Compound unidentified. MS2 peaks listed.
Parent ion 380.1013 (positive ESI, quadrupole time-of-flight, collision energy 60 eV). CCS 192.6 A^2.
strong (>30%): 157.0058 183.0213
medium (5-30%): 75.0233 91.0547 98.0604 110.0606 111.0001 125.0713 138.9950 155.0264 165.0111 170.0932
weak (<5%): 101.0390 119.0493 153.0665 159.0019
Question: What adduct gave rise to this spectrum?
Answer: [M+H]+
Question: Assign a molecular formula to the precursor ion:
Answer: C17H19ClN3O5+
Question: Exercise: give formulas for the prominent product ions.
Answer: 183.0213 C9H8ClO2+; 157.0058 C7H6ClO2+; 155.0264 C8H8ClO+
Question: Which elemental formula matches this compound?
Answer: C17H18ClN3O5
Question: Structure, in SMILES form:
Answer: O=C1NC(=O)C2(CCN(C(=O)Cc3cc(Cl)c4c(c3)OCCO4)CC2)N1
